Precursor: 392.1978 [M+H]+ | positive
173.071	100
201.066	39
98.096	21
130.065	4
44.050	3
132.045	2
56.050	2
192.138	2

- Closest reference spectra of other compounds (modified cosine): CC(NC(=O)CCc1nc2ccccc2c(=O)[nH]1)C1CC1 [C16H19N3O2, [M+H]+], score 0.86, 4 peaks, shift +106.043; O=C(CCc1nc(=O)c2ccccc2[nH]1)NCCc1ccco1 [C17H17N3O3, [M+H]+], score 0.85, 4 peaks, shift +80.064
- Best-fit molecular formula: C23H25N3O3
- For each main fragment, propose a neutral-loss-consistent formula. 201.066 C11H9N2O2+; 173.071 C10H9N2O+; 98.096 C6H12N+
- SMILES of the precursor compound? O=C(CCc1nc2ccccc2c(=O)[nH]1)N1CCC(COc2ccccc2)CC1
- Instrument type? Orbitrap ID-X
- Which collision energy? NCE 60%
